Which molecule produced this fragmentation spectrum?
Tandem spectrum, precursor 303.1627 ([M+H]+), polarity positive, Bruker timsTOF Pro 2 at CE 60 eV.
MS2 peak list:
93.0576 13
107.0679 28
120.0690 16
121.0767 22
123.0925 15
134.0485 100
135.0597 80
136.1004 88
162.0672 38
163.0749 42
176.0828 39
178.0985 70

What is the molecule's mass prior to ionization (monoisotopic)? 302.1543
Which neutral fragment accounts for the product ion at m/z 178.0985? C7H8FN
Which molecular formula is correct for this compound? C16H19FN4O
Which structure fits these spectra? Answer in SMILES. CN(C)c1cc(CNC(=O)NCc2ccccc2F)ccn1
